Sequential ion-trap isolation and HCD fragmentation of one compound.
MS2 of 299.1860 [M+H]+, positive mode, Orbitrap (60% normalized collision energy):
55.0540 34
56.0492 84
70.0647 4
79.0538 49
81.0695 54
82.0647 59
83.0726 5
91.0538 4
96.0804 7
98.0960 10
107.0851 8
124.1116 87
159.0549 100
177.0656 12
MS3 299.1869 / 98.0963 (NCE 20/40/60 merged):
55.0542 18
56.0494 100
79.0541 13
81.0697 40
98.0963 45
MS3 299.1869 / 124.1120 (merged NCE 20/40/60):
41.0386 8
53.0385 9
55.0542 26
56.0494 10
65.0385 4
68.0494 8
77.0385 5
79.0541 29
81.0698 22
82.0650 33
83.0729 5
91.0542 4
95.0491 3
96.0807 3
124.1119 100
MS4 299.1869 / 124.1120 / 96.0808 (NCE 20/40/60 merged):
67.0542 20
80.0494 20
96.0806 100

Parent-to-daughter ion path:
C17H23N4O+, minus C11H11N3O gives C6H12N+
C17H23N4O+, minus C9H9N3O gives C8H14N+, minus C2H4 gives C6H10N+
formula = C17H22N4O
smiles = Cn1nc(C(=O)NC2CC3CCCC(C2)N3)c2ccccc21
